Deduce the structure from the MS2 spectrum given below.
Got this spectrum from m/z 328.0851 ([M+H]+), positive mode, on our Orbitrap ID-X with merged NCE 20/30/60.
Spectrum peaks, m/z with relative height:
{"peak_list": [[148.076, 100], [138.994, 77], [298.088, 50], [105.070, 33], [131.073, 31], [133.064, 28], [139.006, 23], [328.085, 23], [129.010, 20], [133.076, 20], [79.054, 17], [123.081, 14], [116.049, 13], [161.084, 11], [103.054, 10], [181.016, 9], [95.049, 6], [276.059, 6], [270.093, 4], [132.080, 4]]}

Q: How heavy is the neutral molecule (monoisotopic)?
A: 327.0775
Q: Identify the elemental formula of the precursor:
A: C17H15ClN3O2+
Q: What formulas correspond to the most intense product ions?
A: 138.994 C7H4ClO+, 133.076 C8H9N2+, 105.070 C8H9+, 103.054 C8H7+, 79.054 C6H7+
Q: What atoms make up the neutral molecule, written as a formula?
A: C17H14ClN3O2
Q: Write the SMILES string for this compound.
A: Cc1ccc(-c2nonc2NC(=O)c2cccc(Cl)c2)cc1C
